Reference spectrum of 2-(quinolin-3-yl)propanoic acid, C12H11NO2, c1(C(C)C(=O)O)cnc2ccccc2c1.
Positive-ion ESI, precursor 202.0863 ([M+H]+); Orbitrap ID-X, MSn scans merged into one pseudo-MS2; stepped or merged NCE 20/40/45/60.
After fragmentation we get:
m/z, intensidade, atribuição
156.0807, 100, C11H10N+
170.0600, 50, C11H8NO+
115.0542, 40, 
202.0863, 33, C12H12NO2+
154.0651, 28, C11H8N+
128.0496, 23, C9H6N+
129.0573, 21, C9H7N+
128.0619, 20, 
158.0599, 17, C10H8NO+
174.0913, 16, C11H12NO+
130.0651, 13, C9H8N+
102.0464, 13, 
75.0228, 12, 
187.0627, 11, C11H9NO2+
157.0886, 11, C11H11N+
143.0729, 11, C10H9N+
